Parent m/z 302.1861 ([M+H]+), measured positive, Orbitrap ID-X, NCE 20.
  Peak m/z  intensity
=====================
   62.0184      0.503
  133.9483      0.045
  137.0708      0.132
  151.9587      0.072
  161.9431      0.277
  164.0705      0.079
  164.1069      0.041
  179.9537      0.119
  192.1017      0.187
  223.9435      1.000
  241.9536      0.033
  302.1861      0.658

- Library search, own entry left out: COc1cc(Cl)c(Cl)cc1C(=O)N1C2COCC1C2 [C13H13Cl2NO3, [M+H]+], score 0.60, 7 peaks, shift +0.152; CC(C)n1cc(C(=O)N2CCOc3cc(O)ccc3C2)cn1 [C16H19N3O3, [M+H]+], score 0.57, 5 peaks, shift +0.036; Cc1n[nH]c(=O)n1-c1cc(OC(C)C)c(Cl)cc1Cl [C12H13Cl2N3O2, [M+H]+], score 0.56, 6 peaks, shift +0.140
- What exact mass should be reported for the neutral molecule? 301.1790
- Formula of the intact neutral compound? C17H23N3O2
- Formula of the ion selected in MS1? C17H24N3O2+
